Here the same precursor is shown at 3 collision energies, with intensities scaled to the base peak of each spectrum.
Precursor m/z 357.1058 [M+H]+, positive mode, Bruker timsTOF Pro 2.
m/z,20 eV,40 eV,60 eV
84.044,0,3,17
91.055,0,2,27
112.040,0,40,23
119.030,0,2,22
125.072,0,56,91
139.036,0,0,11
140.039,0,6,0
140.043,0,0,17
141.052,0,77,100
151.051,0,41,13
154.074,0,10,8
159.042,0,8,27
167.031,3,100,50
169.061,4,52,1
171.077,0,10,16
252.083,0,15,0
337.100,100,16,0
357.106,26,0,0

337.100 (C16H15F2N2O4+) is most intense at low collision energy but is overtaken by 141.052 (C8H7F2+) at high collision energy.
Label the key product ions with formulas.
337.100 C16H15F2N2O4+; 171.077 C7H11N2O3+; 169.061 C7H9N2O3+; 159.042 C8H6F3+; 154.074 C7H10N2O2+; 141.052 C8H7F2+; 140.043 C8H6F2+
Determine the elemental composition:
C16H15F3N2O4
What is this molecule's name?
(1,3-dimethyl-2,6-dioxo-1,2,3,6-tetrahydropyrimidin-4-yl)methyl 2-[3-(trifluoromethyl)phenyl]acetate
Structure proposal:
Cn1c(COC(=O)Cc2cccc(C(F)(F)F)c2)cc(=O)n(C)c1=O
